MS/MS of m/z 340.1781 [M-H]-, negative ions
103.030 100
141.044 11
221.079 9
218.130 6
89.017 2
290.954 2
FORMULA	C18H23N5O2
FRAGMENTS	218.130 C12H16N3O-, 103.030 C6H3N2-
RDBE	10
SMILES	CN1CCN(C(=O)C2(NC(=O)c3ccc(C#N)cn3)CCCC2)CC1
NAME	5-cyano-N-[1-(4-methylpiperazine-1-carbonyl)cyclopentyl]pyridine-2-carboxamide
INSTRUMENT	Bruker timsTOF Pro 2
COLLISION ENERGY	60 eV
CCS	183.8
